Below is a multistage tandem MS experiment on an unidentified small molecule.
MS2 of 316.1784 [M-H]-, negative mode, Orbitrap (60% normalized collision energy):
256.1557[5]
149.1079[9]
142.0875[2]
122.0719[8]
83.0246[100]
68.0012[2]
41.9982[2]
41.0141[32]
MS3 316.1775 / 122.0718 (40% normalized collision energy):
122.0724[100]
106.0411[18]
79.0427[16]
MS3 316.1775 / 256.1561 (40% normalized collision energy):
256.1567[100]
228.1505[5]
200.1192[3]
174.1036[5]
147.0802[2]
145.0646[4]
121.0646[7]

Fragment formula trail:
C16H22N5O2-, minus C10H14N2O2 gives C6H8N3-
C16H22N5O2-, minus C2H4O2 gives C14H18N5-
Formula: C16H23N5O2
Smiles: Cc1nc(C(C)(C)NC(=O)c2cc(C3CCCCC3)[nH]n2)no1
